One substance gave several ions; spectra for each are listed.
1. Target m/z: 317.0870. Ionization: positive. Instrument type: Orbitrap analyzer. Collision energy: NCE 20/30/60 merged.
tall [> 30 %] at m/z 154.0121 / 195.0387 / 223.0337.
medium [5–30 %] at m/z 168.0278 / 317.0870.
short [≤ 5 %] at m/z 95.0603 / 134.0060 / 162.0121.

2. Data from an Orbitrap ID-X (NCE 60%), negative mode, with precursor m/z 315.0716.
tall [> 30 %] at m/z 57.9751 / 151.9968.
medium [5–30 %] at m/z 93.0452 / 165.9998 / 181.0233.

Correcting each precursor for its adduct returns 316.0797 from 317.0870 as [M+H]+, 316.0789 from 315.0716 as [M-H]-.
1. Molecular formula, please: C15H13FN4OS
2. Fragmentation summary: from the [M-H]- precursor, 181.0233 C8H6FN2S-, 165.9998 C7H3FN2S-, 151.9968 C7H3FNS-, 93.0452 C5H5N2-
3. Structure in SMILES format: c12nc(N(C)CC(=O)Nc3cccnc3)sc1cccc2F
